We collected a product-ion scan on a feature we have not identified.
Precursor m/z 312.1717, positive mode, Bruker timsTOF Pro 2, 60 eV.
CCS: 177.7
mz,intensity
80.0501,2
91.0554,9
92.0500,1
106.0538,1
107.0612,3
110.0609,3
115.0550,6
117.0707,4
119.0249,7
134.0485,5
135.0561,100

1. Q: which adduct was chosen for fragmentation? [M+H]+
2. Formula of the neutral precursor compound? C18H21N3O2
3. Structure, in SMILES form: c1(C)cc(NC(=O)N2CCOC(Cc3ccccc3)C2)ccn1
